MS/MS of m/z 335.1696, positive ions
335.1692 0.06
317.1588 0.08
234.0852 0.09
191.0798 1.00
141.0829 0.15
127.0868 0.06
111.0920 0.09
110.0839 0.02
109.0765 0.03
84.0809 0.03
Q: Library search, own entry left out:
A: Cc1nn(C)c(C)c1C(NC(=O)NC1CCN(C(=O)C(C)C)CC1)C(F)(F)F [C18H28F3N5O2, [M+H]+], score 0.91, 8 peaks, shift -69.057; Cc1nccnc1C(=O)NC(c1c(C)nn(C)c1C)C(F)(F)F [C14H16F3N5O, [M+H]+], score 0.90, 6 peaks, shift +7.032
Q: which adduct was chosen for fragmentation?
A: [M+H]+
Q: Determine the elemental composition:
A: C14H21F3N4O2
Q: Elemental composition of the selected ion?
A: C14H22F3N4O2+
Q: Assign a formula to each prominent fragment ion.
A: 234.0852 C9H11F3N3O+, 191.0798 C8H10F3N2+, 111.0920 C6H11N2+
Q: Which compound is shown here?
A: 3-{[1-(hydroxymethyl)cyclopropyl]methyl}-1-[2,2,2-trifluoro-1-(1,3,5-trimethyl-1H-pyrazol-4-yl)ethyl]urea
Q: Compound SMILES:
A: Cc1nn(C)c(C)c1C(NC(=O)NCC1(CO)CC1)C(F)(F)F
Q: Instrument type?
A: Bruker timsTOF Pro 2
Q: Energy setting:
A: stepped 20/40/60 eV
Q: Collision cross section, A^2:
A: 174.5
